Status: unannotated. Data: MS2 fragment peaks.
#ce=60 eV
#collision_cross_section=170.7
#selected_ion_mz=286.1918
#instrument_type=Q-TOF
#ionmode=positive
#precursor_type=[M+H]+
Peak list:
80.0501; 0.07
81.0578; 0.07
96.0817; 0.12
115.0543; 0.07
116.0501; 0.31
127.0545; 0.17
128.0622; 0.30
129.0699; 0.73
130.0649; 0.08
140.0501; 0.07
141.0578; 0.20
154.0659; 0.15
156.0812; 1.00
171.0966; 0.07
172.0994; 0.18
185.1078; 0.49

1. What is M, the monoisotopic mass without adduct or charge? 285.1841
2. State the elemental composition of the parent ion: C17H24N3O+
3. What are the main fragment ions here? 185.1078 C12H13N2+; 172.0994 C11H12N2+; 156.0812 C11H10N+; 154.0659 C11H8N+; 141.0578 C10H7N+; 140.0501 C10H6N+; 127.0545 C10H7+; 96.0817 C6H10N+
4. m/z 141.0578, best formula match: C10H7N+
5. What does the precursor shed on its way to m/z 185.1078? C5H11NO
6. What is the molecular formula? C17H23N3O
7. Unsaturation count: 8
8. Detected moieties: alcohol; primary amine; aniline nitrogen; benzene ring; pyridine; piperidine
9. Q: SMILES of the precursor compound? Cc1ccc2c(C)cc(N3CCC(O)(CN)CC3)nc2c1
